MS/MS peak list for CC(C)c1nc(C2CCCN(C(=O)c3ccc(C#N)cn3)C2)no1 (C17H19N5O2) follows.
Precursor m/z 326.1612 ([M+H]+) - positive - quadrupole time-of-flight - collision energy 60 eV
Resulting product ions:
strong (>30%): 103.0297
medium (5-30%): 76.0189 109.0768 121.0403
weak (<5%): 75.0114 131.0241
CCS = 180.8
